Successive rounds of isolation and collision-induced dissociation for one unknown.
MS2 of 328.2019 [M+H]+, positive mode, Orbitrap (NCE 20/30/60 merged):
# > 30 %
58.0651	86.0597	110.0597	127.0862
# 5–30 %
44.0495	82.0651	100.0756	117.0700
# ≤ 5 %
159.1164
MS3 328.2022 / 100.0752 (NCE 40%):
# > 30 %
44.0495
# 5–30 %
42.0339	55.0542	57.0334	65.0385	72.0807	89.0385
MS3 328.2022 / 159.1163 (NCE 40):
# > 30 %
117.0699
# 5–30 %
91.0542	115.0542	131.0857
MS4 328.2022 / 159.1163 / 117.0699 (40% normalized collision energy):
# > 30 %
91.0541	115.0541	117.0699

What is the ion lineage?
C19H26N3O2+, minus C14H16N2O gives C5H10NO+
C19H26N3O2+, minus C7H11N3O2 gives C12H15+, minus C3H6 gives C9H9+
{"formula": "C19H25N3O2", "smiles": "CCc1onc(C)c1NC(=O)NCC1CCc2ccccc2CC1"}
